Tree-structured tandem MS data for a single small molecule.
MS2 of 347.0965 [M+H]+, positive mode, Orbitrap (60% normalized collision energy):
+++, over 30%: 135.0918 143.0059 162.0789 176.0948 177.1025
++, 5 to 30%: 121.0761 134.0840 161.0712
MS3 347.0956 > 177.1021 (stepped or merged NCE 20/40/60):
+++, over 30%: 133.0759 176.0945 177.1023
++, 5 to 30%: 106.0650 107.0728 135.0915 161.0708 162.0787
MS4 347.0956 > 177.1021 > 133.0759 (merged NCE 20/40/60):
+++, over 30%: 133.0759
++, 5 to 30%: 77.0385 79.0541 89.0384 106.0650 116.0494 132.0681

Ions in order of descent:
C18H17ClFN2O2+ -(C8H4ClFO)-> C10H13N2O+ -(C2H4O)-> C8H9N2+
{"formula": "C18H16ClFN2O2", "name": "2-(2-CHLORO-6-FLUOROPHENYL)-N-(1-METHYL-2-OXO-1,2,3,4-TETRAHYDROQUINOLIN-6-YL)ACETAMIDE", "smiles": "CN1C(=O)CCc2cc(NC(=O)Cc3c(F)cccc3Cl)ccc21"}
